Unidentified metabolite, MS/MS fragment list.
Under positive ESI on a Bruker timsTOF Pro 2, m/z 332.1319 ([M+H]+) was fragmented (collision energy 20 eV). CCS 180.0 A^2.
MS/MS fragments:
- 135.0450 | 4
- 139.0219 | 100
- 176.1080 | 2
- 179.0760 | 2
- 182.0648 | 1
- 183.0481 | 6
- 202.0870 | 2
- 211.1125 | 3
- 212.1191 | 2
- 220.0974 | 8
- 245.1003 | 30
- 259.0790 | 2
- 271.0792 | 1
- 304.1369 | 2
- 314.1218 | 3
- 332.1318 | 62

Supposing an [M+H]+ ion, M works out to 332.1319 - 1.0073 = 331.1246 Da.
Of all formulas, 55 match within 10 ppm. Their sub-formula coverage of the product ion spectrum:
C18H21NO3S +1.2 ppm, 100%
C12H22N5O2PS +4.4 ppm, 100%
C11H18FN7O2S +5.9 ppm, 100%
Parsimony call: C18H21NO3S (+1.2 ppm, RDBE 9) beats C12H22N5O2PS, which covers the fragments equally but needs more heteroatom kinds.
So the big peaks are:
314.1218 C18H20NO2S+, loss of water (H2O)
220.0974 C12H14NO3+, loss of C6H8S
183.0481 C9H11O2S+, loss of C9H11NO
139.0219 C7H7OS+, loss of C11H15NO2
135.0450 C8H7O2+, loss of C10H15NOS
Substructures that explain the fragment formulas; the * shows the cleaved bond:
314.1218 *CCN(CC(*)c1cccc(OC)c1)C(=O)c1csc(C)c1C
220.0974 *C(=O)N1CCOC(c2cccc(OC)c2)C1
139.0219 *C(=O)c1csc(C)c1C
135.0450 *OC(*)c1cccc(OC)c1
Spectrum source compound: COc1cccc(C2CN(C(=O)c3csc(C)c3C)CCO2)c1, C18H21NO3S.
